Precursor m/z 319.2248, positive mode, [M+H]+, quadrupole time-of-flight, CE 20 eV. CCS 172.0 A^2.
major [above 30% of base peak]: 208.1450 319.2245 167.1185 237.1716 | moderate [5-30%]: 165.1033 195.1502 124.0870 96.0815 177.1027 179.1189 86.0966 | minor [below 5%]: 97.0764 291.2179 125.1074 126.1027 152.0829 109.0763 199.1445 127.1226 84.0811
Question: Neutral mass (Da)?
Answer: 318.2168
Question: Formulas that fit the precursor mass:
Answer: C18H29F3O (+1.5 ppm), C16H26N6O (+2.2 ppm), C20H30O3 (-6.2 ppm), C11H26F4N6 (+6.3 ppm), C17H31FO4 (-9.8 ppm); 14 CHNOPSFCl formulas within 10 ppm
Question: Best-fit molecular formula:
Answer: C16H26N6O
Question: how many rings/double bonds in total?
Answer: 7
Question: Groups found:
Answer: secondary amine; imidazole
Question: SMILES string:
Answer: CCn1ccnc1C1OCCC1CNCc1c(C)nnn1CC
